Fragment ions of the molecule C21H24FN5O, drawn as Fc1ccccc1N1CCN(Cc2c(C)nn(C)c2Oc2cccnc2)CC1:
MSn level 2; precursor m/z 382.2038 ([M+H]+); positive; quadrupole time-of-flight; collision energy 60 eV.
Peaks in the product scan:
strong (>30%): 78.034 [C5H4N+] 130.066 131.073 175.087 [C10H11N2O+]
medium (5-30%): 120.045 125.072 [C6H9N2O+] 133.053 158.062 159.066 161.072 [C9H9N2O+] 174.103 202.098 [C11H12N3O+]
